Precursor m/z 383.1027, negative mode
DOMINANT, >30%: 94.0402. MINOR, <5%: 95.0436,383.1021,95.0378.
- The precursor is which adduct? [M-H]-
- Theoretical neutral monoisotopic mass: 384.1102
- Candidate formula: C18H17ClN6O2
- What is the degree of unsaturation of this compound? 13
- What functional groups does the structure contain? urea, benzene ring, piperidine, pyrimidine, aryl chloride
- Proposed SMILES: O=C(Nc1ccncn1)N1CCCC(c2nc(-c3ccc(Cl)cc3)no2)C1
- MS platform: Bruker timsTOF Pro 2
- Which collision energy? 20/40/60 eV combined
- CCS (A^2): 273.1
